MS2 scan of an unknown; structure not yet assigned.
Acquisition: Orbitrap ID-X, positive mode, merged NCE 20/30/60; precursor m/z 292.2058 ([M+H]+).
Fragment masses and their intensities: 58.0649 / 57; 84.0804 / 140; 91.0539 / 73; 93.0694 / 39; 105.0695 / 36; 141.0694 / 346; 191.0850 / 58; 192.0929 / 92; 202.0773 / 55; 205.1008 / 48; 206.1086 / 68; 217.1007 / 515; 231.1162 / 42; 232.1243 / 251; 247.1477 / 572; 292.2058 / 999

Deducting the [M+H]+ adduct from the precursor gives 292.2058 - 1.0073 = 291.1985 Da.
4 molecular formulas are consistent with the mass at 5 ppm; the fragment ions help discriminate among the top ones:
C21H25N -0.6 ppm, 74%
C11H23F2N7 +0.8 ppm, 51%
C13H29N3O2S +1.6 ppm, 10%
C18H26FNO -4.5 ppm, 14%
Looks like C21H25N is the answer: fragments fit, -0.6 ppm, RDBE 10.
MS2 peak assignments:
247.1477 C19H19+, loss of dimethylamine or ethylamine (C2H7N)
232.1243 C18H16+, loss of C3H10N
217.1007 C17H13+, loss of C4H13N
206.1086 C16H14+, loss of C5H12N
192.0929 C15H12+, loss of C6H14N
191.0850 C15H11+, loss of C6H15N
141.0694 C11H9+, loss of C10H17N
84.0804 C5H10N+, loss of C16H16
58.0649 C3H8N+, loss of C18H18; dimethyliminium
Bond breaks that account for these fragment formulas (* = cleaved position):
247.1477 *CCC=C1c2ccccc2C(C)(C)c2ccccc21
232.1243 *CC=C1c2ccccc2C(C)(C)c2ccccc21
217.1007 *C=C1c2ccccc2C(C)(C)c2ccccc21
192.0929 *c1ccccc1C(C)(C)c1ccccc1*
This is Melitracen (C21H25N): CN(C)CCC=C1c2ccccc2C(C)(C)c2ccccc21
